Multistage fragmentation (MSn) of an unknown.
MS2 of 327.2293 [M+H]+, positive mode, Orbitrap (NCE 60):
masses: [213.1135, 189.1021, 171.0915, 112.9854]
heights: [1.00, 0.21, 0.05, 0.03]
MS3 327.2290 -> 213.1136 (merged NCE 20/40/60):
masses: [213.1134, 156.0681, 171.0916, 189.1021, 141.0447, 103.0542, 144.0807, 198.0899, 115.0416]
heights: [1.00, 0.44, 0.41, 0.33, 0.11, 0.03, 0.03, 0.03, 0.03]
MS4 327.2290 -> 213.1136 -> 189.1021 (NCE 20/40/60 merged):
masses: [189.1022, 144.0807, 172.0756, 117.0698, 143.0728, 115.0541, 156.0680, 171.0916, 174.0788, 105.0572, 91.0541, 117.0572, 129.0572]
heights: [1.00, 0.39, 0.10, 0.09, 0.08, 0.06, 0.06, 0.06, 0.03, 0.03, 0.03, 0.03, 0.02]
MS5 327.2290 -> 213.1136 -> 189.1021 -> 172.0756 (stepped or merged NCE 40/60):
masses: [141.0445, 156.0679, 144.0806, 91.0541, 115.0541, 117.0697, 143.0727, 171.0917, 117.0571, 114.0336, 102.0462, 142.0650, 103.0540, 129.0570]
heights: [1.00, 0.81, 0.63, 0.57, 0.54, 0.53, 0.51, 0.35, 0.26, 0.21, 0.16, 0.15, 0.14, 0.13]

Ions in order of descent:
C18H27N6+ -(C6H14N2)-> C12H13N4+
Formula	C18H26N6
Smiles	CCCCN1CN=C(Nc2nc(C)c3cc(CC)ccc3n2)NC1
